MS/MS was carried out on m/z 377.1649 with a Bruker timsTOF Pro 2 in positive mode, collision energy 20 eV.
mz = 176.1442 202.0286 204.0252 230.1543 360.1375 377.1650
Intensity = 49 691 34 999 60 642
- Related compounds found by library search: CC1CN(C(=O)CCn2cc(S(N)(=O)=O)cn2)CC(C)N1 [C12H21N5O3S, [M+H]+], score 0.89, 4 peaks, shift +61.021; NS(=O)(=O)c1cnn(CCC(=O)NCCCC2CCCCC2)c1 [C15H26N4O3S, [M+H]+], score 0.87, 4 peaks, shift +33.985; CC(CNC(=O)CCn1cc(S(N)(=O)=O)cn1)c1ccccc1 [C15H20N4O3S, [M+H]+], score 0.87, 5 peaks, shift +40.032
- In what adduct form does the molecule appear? [M+H]+
- Neutral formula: C18H24N4O3S
- Identified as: 1-{3-oxo-3-[2-(2-phenylethyl)pyrrolidin-1-yl]propyl}-1H-pyrazole-4-sulfonamide
- Annotation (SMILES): C1CCN(C(=O)CCn2cc(S(N)(=O)=O)cn2)C1CCc1ccccc1
